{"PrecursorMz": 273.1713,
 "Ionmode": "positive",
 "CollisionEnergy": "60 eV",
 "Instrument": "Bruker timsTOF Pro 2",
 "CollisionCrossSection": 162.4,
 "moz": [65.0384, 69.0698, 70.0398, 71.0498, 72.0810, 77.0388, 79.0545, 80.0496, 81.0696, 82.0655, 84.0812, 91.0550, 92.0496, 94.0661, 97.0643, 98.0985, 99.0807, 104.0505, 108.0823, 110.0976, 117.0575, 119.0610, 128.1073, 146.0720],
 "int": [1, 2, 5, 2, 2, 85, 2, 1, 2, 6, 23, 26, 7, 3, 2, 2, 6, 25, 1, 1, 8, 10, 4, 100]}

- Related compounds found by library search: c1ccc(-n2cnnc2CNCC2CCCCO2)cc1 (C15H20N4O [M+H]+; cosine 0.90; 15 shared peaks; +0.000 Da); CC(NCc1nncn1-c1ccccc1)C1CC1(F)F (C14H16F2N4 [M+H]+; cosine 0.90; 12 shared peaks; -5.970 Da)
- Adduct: [M+H]+
- Provide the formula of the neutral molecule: C15H20N4O
- Assigned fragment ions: 146.0720 C8H8N3+, 99.0807 C6H11O+, 92.0496 C6H6N+, 84.0812 C5H10N+, 77.0388 C6H5+
- Best-matching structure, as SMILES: CC(NCc1nncn1-c1ccccc1)C1CCCO1
